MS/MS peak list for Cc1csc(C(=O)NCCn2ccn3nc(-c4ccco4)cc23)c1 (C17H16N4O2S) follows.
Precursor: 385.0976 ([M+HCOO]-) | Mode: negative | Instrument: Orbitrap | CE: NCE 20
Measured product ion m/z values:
- INTENSE (> 30 %): 172.0500
- MODERATE (5–30 %): 44.9975	339.0894
- FAINT (≤ 5 %): 241.0711
